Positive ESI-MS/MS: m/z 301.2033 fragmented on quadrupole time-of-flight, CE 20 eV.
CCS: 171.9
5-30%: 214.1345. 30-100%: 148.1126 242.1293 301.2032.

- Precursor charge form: [M+H]+
- Calculate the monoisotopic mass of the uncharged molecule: 300.1950
- Formula: C17H24N4O
- 2D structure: CCN(C)C(C(=O)Nc1cc(C(C)C)n[nH]1)c1ccccc1
